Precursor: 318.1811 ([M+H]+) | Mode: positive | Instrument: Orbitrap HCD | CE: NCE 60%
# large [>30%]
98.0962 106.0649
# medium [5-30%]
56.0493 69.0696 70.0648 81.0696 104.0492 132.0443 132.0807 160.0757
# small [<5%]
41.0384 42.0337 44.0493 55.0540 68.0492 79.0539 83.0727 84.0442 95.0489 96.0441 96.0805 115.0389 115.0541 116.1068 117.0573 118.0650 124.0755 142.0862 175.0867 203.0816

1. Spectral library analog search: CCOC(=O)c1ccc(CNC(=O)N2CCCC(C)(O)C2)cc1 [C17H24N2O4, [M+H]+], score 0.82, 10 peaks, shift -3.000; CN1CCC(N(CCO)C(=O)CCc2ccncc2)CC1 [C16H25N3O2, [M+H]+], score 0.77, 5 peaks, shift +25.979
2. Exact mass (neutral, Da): 317.1739
3. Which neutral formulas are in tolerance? C15H25F2N3S (+0.3 ppm), C17H23N3O3 (-0.4 ppm), C9H25ClFN7O2 (-1.3 ppm), C10H20FN9O2 (+4.5 ppm); 13 CHNOPSFCl formulas within 5 ppm
4. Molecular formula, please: C17H23N3O3
5. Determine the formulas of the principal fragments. 160.0757 C10H10NO+, 132.0807 C9H10N+, 106.0649 C7H8N+, 98.0962 C6H12N+, 70.0648 C4H8N+
6. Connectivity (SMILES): c1(N2CCC(NC(=O)N3CCCC(C)(O)C3)C2=O)ccccc1
